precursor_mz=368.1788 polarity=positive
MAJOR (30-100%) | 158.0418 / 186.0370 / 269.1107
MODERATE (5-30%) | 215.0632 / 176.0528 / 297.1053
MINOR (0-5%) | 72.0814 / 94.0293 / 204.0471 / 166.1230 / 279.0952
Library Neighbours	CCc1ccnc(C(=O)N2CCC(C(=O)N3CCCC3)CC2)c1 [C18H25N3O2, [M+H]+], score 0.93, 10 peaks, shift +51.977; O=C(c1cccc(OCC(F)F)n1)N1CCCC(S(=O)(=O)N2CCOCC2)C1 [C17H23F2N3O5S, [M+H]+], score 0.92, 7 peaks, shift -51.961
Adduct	[M+H]+
Candidate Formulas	C18H23F2N3O3 (+2.1 ppm), C11H26N7O5P (-4.8 ppm), C18H23F6N (-5.3 ppm), C16H22F5N3O (+8.8 ppm); 57 CHNOPSFCl formulas within 10 ppm
Formula	C18H23F2N3O3
Fragments	269.1107 C13H15F2N2O2+, 186.0370 C8H6F2NO2+, 158.0418 C7H6F2NO+
Smiles	O=C(c1cccc(OCC(F)F)n1)N1CCC(C(=O)N2CCCC2)CC1
Name	2-(2,2-difluoroethoxy)-6-[4-(pyrrolidine-1-carbonyl)piperidine-1-carbonyl]pyridine
Instrument	Bruker timsTOF Pro 2
Collision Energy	40 eV
Ccs	181.5
